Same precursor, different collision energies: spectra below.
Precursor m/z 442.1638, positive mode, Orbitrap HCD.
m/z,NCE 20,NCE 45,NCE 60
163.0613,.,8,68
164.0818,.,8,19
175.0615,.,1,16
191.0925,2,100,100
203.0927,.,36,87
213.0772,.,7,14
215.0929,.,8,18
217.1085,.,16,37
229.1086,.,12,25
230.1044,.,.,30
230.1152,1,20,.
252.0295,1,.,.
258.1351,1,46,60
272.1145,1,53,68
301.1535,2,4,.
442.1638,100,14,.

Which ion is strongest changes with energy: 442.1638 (C22H25ClN5O3+) at the low end, 191.0925 (C9H11N4O+) at the high end.
Adduct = [M+H]+
Fragments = 272.1145 C13H14N5O2+; 258.1351 C13H16N5O+; 230.1044 C11H12N5O+; 229.1086 C12H13N4O+; 217.1085 C11H13N4O+; 215.0929 C11H11N4O+; 213.0772 C11H9N4O+; 203.0927 C10H11N4O+
Formula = C22H24ClN5O3
Smiles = CCn1c(=O)c(N2CCN(C(=O)COc3ccc(Cl)cc3C)CC2)nc2ccncc21
Name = 2-{4-[2-(4-CHLORO-2-METHYLPHENOXY)ACETYL]PIPERAZIN-1-YL}-4-ETHYL-3H,4H-PYRIDO[3,4-B]PYRAZIN-3-ONE
